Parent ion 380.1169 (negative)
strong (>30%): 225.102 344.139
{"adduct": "[M+Cl]-", "formula": "C21H19N3O2", "fragments": "344.139 C21H18N3O2-", "smiles": "CN(C(=O)c1cccc(NC(=O)Nc2ccccc2)c1)c1ccccc1", "instrument": "Orbitrap ID-X", "collision_energy": "NCE 20"}
